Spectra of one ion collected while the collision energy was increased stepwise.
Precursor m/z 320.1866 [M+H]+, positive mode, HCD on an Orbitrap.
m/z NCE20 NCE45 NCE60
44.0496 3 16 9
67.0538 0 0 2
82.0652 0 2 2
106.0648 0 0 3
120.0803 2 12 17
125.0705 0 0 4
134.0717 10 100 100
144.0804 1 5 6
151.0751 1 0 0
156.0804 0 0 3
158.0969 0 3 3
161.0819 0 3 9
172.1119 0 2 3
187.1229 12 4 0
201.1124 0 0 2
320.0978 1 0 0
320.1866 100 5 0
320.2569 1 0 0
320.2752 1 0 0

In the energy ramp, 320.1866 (C19H22N5+) starts as the base peak and 134.0717 (C7H8N3+) ends as it.
Q: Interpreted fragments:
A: 187.1229 C12H15N2+, 134.0717 C7H8N3+, 44.0496 C2H6N+
Q: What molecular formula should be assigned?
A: C19H21N5
Q: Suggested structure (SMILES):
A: Cc1cc(N2CCN(c3nccc4ccccc34)CC2)nc(C)n1
